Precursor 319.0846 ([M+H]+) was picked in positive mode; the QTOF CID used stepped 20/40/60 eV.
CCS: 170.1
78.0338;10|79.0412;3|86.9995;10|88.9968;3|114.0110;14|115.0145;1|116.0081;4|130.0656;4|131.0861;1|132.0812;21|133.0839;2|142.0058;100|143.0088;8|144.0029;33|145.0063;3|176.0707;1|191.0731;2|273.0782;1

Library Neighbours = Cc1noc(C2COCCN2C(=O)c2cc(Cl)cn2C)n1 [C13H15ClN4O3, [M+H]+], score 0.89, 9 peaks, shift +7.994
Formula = C16H15ClN2O3
Groups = carboxylic acid, amide, benzene ring, aryl chloride
Smiles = Cn1cc(Cl)cc1C(=O)N1Cc2ccccc2CC1C(=O)O
Name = 2-(4-chloro-1-methyl-1H-pyrrole-2-carbonyl)-1,2,3,4-tetrahydroisoquinoline-3-carboxylic acid
